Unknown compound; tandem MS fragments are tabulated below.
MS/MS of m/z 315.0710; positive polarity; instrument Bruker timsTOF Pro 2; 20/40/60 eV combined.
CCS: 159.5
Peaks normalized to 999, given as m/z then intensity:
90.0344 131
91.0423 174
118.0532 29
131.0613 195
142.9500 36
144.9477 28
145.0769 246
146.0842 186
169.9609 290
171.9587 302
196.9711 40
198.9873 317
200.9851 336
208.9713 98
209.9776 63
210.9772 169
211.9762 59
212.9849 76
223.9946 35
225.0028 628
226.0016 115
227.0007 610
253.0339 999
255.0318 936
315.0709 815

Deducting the [M+H]+ adduct from the precursor gives 315.0710 - 1.0073 = 314.0637 Da.
Allowing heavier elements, C13H19BrN2O2 fits at +2.3 ppm (RDBE 5).
Fragments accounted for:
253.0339 C11H14BrN2+, loss of C2H6O2
225.0028 C9H10BrN2+, loss of C4H10O2
198.9873 C7H8BrN2+, loss of C6H12O2
169.9609 C6H5BrN+, loss of C7H15NO2
146.0842 C9H10N2+, loss of C4H10BrO2
145.0769 C9H9N2+, loss of C4H11BrO2
131.0613 C8H7N2+, loss of C5H13BrO2
The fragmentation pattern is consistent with Cc1cc(Br)cnc1N1CCCC(OCCO)C1, formula C13H19BrN2O2.
